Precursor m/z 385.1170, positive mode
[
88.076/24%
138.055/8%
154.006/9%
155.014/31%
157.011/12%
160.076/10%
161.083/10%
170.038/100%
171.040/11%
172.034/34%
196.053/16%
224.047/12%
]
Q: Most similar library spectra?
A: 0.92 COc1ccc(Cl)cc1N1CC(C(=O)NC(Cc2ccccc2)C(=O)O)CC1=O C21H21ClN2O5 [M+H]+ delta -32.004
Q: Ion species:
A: [M+H]+
Q: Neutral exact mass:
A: 384.1088
Q: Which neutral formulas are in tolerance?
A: C16H27ClFO3PS (+1.6 ppm), C17H21ClN2O6 (+2.4 ppm), C18H19ClF6 (+4.6 ppm), C11H19F3N8S2 (-7.5 ppm); 158 CHNOPSFCl formulas within 10 ppm
Q: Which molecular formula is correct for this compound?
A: C17H21ClN2O6
Q: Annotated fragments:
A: 224.047 C11H11ClNO2+, 196.053 C10H11ClNO+, 170.038 C8H9ClNO+, 160.076 C10H10NO+, 88.076 C4H10NO+
Q: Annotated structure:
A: COCC(C)(NC(=O)C1CC(=O)N(c2cc(Cl)ccc2OC)C1)C(=O)O
Q: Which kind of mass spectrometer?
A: Bruker timsTOF Pro 2
Q: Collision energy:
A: 40 eV
Q: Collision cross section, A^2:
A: 187.8
